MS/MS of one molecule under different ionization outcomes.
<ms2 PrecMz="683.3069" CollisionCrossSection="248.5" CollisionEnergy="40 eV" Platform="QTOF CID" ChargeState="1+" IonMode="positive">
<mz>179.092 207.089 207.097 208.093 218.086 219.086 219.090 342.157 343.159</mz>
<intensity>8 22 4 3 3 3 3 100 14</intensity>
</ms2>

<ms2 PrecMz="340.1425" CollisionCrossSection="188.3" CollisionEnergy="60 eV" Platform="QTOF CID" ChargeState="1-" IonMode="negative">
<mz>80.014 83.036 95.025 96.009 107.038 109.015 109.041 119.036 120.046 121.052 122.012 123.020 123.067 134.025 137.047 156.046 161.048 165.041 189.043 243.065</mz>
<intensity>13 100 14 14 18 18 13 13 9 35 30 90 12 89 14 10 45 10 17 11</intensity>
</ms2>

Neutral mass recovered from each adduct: 341.1498 from 683.3069 as [2M+H]+; 341.1498 from 340.1425 as [M-H]-.
{"formula": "C17H19N5O3", "fragments": "from the [M-H]- precursor, 161.048 C7H5N4O-; 134.025 C7H4NO2-; 123.020 C5H3N2O2-; 121.052 C5H5N4-; 83.036 C2H3N4-", "smiles": "COc1ccc(N2CC(C(=O)Nc3nncn3C3CC3)CC2=O)cc1"}
